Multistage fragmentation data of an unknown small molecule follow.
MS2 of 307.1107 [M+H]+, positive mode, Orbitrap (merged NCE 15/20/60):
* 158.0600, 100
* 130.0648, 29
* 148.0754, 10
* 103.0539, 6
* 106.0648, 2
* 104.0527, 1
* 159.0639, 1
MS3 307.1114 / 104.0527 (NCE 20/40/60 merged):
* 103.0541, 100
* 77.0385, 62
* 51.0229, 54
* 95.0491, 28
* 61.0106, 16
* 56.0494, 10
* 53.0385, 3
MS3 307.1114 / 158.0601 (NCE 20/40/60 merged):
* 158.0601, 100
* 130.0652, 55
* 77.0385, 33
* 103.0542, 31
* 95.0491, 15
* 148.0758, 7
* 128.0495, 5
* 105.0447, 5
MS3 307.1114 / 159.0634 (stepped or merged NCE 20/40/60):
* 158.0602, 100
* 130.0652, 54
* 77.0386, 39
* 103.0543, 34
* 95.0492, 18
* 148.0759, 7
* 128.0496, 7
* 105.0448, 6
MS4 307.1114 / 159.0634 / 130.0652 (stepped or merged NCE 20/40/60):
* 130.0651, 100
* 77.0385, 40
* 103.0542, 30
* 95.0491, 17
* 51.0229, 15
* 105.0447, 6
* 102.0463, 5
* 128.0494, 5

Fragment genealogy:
C15H19N2O3S+, minus C11H9NO3 gives C4H10NS+
C15H19N2O3S+, minus C5H11NO2S gives C10H8NO+
{"formula": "C15H18N2O3S", "smiles": "CSCCC(NC(=O)c1ccc2ccn(C)c2c1)C(=O)O", "name": "EiM08-36790"}
